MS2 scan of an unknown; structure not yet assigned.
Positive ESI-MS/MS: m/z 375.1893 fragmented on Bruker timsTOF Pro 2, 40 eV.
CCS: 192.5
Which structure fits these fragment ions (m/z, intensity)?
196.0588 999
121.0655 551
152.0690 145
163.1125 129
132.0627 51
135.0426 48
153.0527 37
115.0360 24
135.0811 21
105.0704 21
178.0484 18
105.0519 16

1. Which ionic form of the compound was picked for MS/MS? [M+H]+
2. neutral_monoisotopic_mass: 374.1817
3. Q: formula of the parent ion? C18H26F3N2O3+
4. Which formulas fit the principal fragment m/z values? 196.0588 C7H9F3NO2+; 153.0527 C6H8F3O+; 152.0690 C6H9F3N+; 135.0426 C6H6F3+; 132.0627 C6H8F2N+
5. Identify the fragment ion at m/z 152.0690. C6H9F3N+
6. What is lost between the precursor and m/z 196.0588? C11H17NO
7. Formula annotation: C18H25F3N2O3
8. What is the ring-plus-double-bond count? 6
9. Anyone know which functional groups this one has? alcohol; urea; benzene ring; piperidine; trifluoromethyl
10. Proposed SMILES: CCCOc1ccc(CNC(=O)N2CCC(O)(C(F)(F)F)CC2)c(C)c1
11. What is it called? 4-hydroxy-N-[(2-methyl-4-propoxyphenyl)methyl]-4-(trifluoromethyl)piperidine-1-carboxamide
